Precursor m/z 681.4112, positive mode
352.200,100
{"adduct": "[2M+Na]+", "formula": "C19H27N3O2", "instrument": "Bruker timsTOF Pro 2", "collision_energy": "60 eV", "ccs": "251.8"}
